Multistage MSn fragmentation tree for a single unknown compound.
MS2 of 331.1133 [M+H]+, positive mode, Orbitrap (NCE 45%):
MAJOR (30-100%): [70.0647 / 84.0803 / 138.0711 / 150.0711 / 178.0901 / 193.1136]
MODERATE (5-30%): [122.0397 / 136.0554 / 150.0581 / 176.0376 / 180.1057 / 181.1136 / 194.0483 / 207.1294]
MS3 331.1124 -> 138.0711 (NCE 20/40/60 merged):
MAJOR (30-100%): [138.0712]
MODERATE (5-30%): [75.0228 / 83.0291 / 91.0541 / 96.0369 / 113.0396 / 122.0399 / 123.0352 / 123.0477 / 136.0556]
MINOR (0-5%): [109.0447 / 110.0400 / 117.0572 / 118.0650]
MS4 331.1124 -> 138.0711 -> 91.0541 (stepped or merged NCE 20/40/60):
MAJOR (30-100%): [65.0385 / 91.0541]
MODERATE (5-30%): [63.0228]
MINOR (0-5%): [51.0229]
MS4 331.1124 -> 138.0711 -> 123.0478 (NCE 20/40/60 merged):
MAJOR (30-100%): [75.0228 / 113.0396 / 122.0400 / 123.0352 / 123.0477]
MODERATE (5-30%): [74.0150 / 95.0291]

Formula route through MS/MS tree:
C14H20FN2O4S+ -(C6H11NO4S)-> C8H9FN+ -(CH2FN)-> C7H7+
C14H20FN2O4S+ -(C6H11NO4S)-> C8H9FN+ -(CH3)-> C7H6FN+
formula: C14H19FN2O4S
smiles: O=C(O)CS(=O)(=O)CCN1CCN(c2ccc(F)cc2)CC1
